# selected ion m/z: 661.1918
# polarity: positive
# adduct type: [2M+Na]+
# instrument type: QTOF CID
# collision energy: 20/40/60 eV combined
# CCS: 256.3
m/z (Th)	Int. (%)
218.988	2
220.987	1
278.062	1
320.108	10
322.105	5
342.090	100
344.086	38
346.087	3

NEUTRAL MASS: 319.1009
FORMULA: C14H22ClNO3S
PRECURSOR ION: C28H44Cl2N2NaO6S2+
FRAGMENTS: 342.090 C14H22ClNNaO3S+
NAME: 5-chloro-2-methoxy-4-methyl-N,N-dipropylbenzene-1-sulfonamide
SMILES: CCCN(CCC)S(=O)(=O)c1cc(Cl)c(C)cc1OC
